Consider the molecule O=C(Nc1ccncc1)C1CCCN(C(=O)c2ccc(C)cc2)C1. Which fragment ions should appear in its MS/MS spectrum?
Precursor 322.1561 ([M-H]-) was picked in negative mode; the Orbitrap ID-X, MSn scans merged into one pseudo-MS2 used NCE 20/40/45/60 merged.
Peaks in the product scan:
	41.003:5.5%
	66.035:5.9%
	91.055:10.2%
	93.046:100.0%
	133.066:34.1%
	135.045:5.8%
	160.077:66.9%
	322.156:57.2%
